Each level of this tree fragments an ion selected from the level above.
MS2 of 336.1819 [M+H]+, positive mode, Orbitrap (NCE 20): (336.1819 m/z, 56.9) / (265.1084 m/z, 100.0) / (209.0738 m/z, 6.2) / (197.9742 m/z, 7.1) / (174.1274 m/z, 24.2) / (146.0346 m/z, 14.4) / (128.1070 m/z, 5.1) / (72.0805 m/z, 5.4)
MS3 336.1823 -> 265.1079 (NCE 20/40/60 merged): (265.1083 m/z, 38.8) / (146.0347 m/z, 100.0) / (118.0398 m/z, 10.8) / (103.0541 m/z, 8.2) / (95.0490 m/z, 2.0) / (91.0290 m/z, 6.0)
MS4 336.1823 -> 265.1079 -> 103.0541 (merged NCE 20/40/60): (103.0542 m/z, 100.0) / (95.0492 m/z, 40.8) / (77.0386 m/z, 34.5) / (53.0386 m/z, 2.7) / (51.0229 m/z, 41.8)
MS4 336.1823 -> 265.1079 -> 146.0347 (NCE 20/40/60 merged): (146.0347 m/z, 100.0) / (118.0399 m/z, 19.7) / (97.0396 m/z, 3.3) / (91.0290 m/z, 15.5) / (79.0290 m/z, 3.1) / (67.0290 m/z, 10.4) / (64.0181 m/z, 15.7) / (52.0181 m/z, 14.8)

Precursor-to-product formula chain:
C19H22N5O+ -(C4H9N)-> C15H13N4O+ -(C7H6N4O)-> C8H7+
C19H22N5O+ -(C4H9N)-> C15H13N4O+ -(C8H9N)-> C7H4N3O+
Which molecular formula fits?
C19H21N5O
Structure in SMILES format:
O=C(NC(CN1CCCC1)c1ccccc1)c1cnn2ccncc12
